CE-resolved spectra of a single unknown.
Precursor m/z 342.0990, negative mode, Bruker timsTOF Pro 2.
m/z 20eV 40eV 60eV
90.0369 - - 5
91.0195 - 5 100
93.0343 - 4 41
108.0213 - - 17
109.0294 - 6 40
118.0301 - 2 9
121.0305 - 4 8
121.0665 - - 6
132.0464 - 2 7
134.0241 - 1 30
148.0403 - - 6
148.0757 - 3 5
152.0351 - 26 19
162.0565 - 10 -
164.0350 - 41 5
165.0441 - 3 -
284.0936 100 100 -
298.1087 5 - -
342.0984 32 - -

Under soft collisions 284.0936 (C16H14NO4-) leads; under hard collisions 91.0195 (C6H3O-) leads.
1. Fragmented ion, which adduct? [M-H]-
2. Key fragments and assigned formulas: 284.0936 C16H14NO4-; 164.0350 C8H6NO3-; 152.0351 C7H6NO3-; 134.0241 C7H4NO2-; 109.0294 C6H5O2-; 108.0213 C6H4O2-; 93.0343 C6H5O-; 91.0195 C6H3O-
3. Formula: C18H17NO6
4. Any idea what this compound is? 2-(4-{2-[(1,3-dioxaindan-4-yl)formamido]ethyl}phenoxy)acetic acid
5. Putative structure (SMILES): O=C(O)COc1ccc(CCNC(=O)c2cccc3c2OCO3)cc1
